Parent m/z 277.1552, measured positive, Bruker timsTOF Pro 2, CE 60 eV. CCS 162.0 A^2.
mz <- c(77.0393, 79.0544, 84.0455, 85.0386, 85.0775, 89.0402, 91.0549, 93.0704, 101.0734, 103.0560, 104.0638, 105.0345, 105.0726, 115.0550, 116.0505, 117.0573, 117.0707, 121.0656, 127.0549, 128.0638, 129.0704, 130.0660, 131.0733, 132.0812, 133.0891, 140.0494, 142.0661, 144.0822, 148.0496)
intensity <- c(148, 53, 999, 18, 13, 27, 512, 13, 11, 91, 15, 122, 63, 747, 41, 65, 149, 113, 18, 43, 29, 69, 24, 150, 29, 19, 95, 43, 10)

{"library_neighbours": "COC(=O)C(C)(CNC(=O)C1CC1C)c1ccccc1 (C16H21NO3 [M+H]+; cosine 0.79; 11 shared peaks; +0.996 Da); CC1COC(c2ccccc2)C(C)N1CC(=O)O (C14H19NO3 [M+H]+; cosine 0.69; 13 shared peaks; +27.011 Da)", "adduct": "[M+H]+", "candidate_formulas": "C8H20N8OS (-0.6 ppm), C15H20N2O3 (+1.9 ppm), C13H22F2N2S (+2.7 ppm), C13H25O4P (-4.1 ppm), C8H17FN8O2 (+7.5 ppm); 13 CHNOPSFCl formulas within 10 ppm", "formula": "C15H20N2O3", "diagnostic_ions": "77.0393 = phenyl", "groups": "ester; methoxy; urea; benzene ring", "smiles": "COC(=O)C(C)(CNC(=O)N1CCC1)c1ccccc1"}
